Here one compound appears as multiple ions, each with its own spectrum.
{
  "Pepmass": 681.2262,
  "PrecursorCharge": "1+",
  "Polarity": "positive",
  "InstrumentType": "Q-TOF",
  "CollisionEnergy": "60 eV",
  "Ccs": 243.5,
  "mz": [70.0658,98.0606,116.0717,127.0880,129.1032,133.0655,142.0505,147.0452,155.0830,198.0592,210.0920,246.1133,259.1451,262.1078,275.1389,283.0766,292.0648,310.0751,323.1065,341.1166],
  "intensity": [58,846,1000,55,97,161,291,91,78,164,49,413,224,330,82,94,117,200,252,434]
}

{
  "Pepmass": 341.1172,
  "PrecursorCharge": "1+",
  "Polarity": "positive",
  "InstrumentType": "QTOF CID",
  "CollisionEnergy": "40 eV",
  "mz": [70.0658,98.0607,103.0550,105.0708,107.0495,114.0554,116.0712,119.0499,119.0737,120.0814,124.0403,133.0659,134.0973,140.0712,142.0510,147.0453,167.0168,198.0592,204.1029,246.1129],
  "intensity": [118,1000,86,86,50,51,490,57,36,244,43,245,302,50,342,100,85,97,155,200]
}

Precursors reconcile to 340.1095 from 681.2262 as [2M+H]+, 340.1099 from 341.1172 as [M+H]+.
Question: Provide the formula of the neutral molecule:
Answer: C15H20N2O5S
Question: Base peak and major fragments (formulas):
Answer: from the [2M+H]+ precursor, 341.1166 C15H21N2O5S+, 246.1133 C14H16NO3+, 142.0505 C6H8NO3+, 116.0717 C5H10NO2+, 98.0606 C5H8NO+
Question: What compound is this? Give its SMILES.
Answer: c1cc(CCC(=O)N2CCC(C(=O)O)C2)ccc1S(=O)(=O)NC
